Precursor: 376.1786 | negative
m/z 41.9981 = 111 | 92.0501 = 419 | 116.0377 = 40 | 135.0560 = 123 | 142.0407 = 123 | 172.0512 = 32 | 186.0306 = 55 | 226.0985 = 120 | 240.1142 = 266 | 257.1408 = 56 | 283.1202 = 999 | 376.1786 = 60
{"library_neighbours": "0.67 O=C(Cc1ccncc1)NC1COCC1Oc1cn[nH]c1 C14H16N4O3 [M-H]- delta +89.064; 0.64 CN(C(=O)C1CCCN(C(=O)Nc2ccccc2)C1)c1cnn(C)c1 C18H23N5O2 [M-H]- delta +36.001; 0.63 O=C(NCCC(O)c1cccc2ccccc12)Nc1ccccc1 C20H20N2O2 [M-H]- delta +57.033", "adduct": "[M-H]-", "neutral_mass": "377.1852", "candidate_formulas": "C21H23N5O2 (+1.9 ppm), C11H30ClFN7O2P (-3.3 ppm), C13H27N7O4S (+3.6 ppm), C15H25F2N5O4 (-4.2 ppm), C12H29ClFN5O5 (+4.6 ppm); 30 CHNOPSFCl formulas within 5 ppm", "formula": "C21H23N5O2", "diagnostic_ions": "41.9981 = cyanate", "name": "2-{[1-(1H-1,3-benzodiazole-5-carbonyl)piperidin-4-yl]methyl}-2H,3H,5H,6H,7H-cyclopenta[c]pyridazin-3-one", "smiles": "O=C(c1ccc2nc[nH]c2c1)N1CCC(Cn2nc3c(cc2=O)CCC3)CC1", "instrument": "Orbitrap ID-X", "collision_energy": "60% (normalized)"}
